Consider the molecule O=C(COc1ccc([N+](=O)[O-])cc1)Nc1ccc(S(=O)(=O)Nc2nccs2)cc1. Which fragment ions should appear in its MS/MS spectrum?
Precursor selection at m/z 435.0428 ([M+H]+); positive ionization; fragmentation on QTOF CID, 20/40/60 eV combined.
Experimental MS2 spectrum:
<m_z>435.0436 100.0092 121.0523 101.0169 133.0524 120.0448 335.0332 152.0344 136.0395 106.0417 108.0446 123.0314 259.0717 93.0575 287.0665 105.0570</m_z>
<intensity>100 32 30 20 18 16 12 10 10 8 7 6 5 5 4 4</intensity>
<assignment>"C17H15N4O6S2+" "C3H4N2S+" "" "C3H5N2S+" "" "C7H6NO+" "C14H11N2O6S+" "C7H6NO3+" "C7H6NO2+" "" "C6H6NO+" "" "" "C6H7N+" "" "C7H7N+"</assignment>
CCS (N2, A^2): 184.3
